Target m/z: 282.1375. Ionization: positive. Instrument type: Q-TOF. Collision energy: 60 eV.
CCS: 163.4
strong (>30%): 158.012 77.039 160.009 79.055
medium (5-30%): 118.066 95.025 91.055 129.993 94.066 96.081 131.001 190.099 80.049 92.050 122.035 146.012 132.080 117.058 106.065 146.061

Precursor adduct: [M+H]+. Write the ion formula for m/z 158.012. C5H5ClN3O+. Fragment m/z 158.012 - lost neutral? C9H16. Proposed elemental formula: C14H20ClN3O. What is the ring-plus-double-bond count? 6. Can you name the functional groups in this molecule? aniline nitrogen; aryl chloride. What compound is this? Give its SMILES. C=C1CCN(c2cnn(C(C)(C)C)c(=O)c2Cl)CC1.
